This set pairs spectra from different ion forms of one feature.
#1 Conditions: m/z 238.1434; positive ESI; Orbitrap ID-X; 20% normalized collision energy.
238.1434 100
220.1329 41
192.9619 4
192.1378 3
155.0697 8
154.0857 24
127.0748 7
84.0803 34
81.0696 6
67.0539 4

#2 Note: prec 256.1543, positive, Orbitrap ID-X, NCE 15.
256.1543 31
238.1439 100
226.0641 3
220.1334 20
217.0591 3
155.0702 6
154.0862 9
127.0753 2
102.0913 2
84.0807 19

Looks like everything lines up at 255.1467 from 238.1434 as [M+H-H2O]+; 255.1470 from 256.1543 as [M+H]+ neutral.
Q: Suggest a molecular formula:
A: C13H21NO4
Q: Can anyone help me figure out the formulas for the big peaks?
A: from the [M+H]+ precursor, 238.1439 C13H20NO3+, 220.1334 C13H18NO2+, 155.0702 C8H11O3+, 154.0862 C8H12NO2+, 84.0807 C5H10N+
Q: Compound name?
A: 3-({[1-(hydroxymethyl)cyclopropyl]methyl}carbamoyl)cyclohexane-1-carboxylic acid
Q: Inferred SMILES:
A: O=C(O)C1CCCC(C(=O)NCC2(CO)CC2)C1
